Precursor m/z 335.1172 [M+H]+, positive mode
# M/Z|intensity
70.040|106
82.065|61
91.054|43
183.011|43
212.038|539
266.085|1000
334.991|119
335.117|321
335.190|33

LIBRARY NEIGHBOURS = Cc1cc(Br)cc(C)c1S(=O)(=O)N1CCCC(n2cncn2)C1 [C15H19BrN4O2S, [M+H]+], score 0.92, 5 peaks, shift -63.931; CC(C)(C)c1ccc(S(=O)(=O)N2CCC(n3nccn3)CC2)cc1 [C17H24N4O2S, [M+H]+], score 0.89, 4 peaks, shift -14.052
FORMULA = C15H18N4O3S
FRAGMENTS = 266.085 C13H16NO3S+, 212.038 C9H10NO3S+, 183.011 C8H7O3S+, 91.054 C7H7+, 82.065 C5H8N+, 70.040 C2H4N3+
SMILES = CC(=O)c1cccc(S(=O)(=O)N2CCC(n3nccn3)CC2)c1
INSTRUMENT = Orbitrap ID-X
COLLISION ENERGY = NCE 20%
